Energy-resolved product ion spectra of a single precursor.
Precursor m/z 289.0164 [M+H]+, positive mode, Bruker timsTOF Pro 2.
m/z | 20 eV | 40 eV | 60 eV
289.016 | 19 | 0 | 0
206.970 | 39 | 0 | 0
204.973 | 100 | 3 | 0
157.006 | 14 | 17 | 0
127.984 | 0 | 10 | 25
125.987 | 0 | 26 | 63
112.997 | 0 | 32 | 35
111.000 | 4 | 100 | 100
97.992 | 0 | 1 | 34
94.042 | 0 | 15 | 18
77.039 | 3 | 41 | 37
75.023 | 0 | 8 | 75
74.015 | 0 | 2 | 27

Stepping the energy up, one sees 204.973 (C7H6ClO3S+) lose its lead to 111.000 (C6H4Cl+).
- Molecular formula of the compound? C9H9ClN4O3S
- Can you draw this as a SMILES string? c1nnc(NS(=O)(=O)c2ccc(Cl)cc2OC)[nH]1
